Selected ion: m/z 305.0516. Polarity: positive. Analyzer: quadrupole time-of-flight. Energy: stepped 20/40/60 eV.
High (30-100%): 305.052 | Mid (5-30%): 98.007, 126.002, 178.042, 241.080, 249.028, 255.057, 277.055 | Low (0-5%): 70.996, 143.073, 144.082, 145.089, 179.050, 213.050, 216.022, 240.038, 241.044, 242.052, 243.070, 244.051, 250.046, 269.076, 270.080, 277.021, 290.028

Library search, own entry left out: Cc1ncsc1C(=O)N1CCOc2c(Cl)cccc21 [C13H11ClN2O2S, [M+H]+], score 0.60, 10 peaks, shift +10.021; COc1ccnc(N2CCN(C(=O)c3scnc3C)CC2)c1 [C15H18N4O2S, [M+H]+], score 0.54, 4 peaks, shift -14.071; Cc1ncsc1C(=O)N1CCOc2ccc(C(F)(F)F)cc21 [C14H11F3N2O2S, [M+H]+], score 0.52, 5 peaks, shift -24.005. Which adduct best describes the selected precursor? [M+H-CH3OH]+. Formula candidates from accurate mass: C9H16F4N4OS2 (+1.1 ppm), C13H20O6S2 (+1.2 ppm), C16H17ClN2O2S (+1.8 ppm), C8H21ClN4O4S2 (+3.8 ppm), C12H17ClN2O7 (-5.6 ppm); 109 CHNOPSFCl formulas within 10 ppm. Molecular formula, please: C16H17ClN2O2S. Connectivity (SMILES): COCc1ncsc1C(=O)N1CCCc2cc(Cl)cc(C)c21. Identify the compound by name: 6-chloro-1-[4-(methoxymethyl)-1,3-thiazole-5-carbonyl]-8-methyl-1,2,3,4-tetrahydroquinoline.
